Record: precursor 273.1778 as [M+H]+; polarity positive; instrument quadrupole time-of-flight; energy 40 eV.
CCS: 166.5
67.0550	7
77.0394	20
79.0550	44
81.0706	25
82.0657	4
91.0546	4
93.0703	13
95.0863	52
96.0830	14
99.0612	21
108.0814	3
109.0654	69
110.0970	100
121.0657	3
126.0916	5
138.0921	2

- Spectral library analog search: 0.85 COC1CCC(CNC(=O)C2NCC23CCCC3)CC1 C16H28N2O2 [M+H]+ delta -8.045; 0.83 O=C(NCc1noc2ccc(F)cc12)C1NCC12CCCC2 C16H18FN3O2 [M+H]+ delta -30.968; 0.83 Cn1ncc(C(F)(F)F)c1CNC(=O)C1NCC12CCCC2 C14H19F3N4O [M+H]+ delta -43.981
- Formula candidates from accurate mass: C16H26ClF (-0.7 ppm), C9H20N8O2 (-1.5 ppm), C14H22F2N2O (+1.9 ppm), C11H23F3N2O2 (-2.3 ppm), C17H21FN2 (+6.1 ppm); 7 CHNOPSFCl formulas within 10 ppm
- Which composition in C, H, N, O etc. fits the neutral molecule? C14H22F2N2O
- Main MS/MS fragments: 110.0970 C7H12N+, 109.0654 C7H9O+, 99.0612 C6H8F+, 96.0830 C6H10N+, 95.0863 C7H11+, 93.0703 C7H9+, 81.0706 C6H9+, 67.0550 C5H7+
- Canonical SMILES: CC1(CNC(=O)C2NCC23CCCC3)CC(F)(F)C1
